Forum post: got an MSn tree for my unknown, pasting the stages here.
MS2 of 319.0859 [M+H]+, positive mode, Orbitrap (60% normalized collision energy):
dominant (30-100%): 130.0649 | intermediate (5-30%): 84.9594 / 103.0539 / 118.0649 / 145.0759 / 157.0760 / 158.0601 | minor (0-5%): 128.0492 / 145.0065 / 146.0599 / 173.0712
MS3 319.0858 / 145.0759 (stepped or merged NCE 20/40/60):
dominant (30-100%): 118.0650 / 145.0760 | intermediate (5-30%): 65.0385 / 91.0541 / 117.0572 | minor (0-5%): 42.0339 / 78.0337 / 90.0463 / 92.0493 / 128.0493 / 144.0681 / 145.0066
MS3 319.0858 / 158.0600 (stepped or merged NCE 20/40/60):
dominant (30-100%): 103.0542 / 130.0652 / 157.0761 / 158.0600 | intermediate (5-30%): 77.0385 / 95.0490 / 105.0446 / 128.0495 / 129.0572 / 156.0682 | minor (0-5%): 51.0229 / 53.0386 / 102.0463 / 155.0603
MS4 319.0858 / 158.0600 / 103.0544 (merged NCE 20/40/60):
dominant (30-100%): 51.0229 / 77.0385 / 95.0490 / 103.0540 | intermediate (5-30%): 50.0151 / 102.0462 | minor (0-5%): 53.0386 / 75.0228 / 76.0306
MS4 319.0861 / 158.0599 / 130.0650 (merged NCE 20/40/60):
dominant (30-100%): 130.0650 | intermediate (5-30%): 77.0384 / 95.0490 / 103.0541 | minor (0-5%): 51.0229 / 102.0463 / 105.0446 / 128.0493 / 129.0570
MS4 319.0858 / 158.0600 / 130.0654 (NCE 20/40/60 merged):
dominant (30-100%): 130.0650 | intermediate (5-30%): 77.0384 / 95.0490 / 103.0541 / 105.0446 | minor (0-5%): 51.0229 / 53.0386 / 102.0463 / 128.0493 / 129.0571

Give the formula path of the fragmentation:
C14H15N4O3S+, minus C5H6N2O3S gives C9H9N2+
C14H15N4O3S+, minus C4H7N3O2S gives C10H8NO+, minus C2HNO gives C8H7+
C14H15N4O3S+, minus C4H7N3O2S gives C10H8NO+, minus CO gives C9H8N+
C14H15N4O3S+, minus C4H7N3O2S gives C10H8NO+, minus CO gives C9H8N+
formula: C14H14N4O3S
smiles: Cn1cc(S(=O)(=O)NCc2cccnc2-c2ccco2)cn1
